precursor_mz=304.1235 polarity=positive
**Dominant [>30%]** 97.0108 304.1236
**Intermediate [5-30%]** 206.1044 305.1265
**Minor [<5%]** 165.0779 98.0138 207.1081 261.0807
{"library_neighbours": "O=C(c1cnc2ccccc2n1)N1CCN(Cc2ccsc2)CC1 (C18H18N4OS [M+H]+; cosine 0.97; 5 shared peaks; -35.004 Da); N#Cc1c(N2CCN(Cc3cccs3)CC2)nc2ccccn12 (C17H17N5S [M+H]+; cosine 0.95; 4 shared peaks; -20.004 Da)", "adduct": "[M+H]+", "neutral_mass": "303.1154", "candidate_formulas": "C11H24ClFNO3P (-1.4 ppm), C14H17N5OS (+2.8 ppm), C9H23FN3O3PS (-6.4 ppm), C11H13N9O2 (-9.9 ppm); 34 CHNOPSFCl formulas within 10 ppm", "formula": "C14H17N5OS", "precursor_ion": "C14H18N5OS+", "fragments": "206.1044 C9H12N5O+, 165.0779 C7H9N4O+, 97.0108 C5H5S+", "smiles": "n1ccnc(C(=O)N2CCN(Cc3ccsc3)CC2)c1N", "name": "3-{4-[(thiophen-3-yl)methyl]piperazine-1-carbonyl}pyrazin-2-amine", "instrument": "Bruker timsTOF Pro 2", "collision_energy": "20 eV", "ccs": "172.9"}
